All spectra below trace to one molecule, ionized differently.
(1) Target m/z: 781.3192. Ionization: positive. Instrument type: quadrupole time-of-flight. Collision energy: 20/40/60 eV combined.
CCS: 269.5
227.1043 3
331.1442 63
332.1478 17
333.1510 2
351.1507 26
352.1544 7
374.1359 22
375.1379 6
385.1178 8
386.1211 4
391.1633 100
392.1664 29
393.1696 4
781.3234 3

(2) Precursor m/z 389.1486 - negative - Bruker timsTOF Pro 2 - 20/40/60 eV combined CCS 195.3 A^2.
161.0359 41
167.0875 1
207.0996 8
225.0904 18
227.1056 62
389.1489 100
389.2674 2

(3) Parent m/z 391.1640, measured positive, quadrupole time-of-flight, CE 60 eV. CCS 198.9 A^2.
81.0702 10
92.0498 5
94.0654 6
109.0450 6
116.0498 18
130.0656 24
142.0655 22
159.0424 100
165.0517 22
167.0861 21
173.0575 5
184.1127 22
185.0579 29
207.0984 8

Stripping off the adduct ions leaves 390.1560 from 781.3192 as [2M+H]+; 390.1559 from 389.1486 as [M-H]-; 390.1567 from 391.1640 as [M+H]+.
Question: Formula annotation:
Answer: C21H21F3N2O2
Question: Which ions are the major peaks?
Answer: from the [M+H]+ precursor, 207.0984 C13H13F2+; 185.0579 C10H8F3+; 159.0424 C8H6F3+; 109.0450 C7H6F+; 81.0702 C6H9+
Question: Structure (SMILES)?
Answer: NC(=O)c1cccc(NC(=O)C2(c3cccc(C(F)(F)F)c3)CCCCC2)c1
Question: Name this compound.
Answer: 3-{1-[3-(trifluoromethyl)phenyl]cyclohexaneamido}benzamide
